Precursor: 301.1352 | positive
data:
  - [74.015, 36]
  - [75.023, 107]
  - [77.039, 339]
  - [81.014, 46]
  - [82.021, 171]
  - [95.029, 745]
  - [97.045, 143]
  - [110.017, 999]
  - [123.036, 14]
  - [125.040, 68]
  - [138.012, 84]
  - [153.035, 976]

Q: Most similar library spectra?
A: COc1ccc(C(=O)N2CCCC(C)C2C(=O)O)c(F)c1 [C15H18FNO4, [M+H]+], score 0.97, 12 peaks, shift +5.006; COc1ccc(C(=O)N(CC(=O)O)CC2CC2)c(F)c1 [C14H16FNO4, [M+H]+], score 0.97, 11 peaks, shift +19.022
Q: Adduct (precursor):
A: [M+H]+
Q: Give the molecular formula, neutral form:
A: C17H17FN2O2
Q: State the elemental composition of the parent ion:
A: C17H18FN2O2+
Q: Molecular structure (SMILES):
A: COc1ccc(C(=O)N(Cc2ccccn2)C2CC2)c(F)c1
Q: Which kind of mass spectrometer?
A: Bruker timsTOF Pro 2
Q: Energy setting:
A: 60 eV
Q: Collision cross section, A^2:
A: 166.1
